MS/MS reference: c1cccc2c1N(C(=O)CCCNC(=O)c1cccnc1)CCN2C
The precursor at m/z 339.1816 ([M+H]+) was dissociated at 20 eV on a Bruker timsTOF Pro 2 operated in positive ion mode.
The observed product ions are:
106.0293 -- 1000 (C6H4NO+)
149.1077 -- 819 (C9H13N2+)
191.0819 -- 648 (C10H11N2O2+)
216.1518 -- 22 (C13H18N3+)
217.1339 -- 60 (C13H17N2O+)
339.1820 -- 191 (C19H23N4O2+)
CCS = 180.9
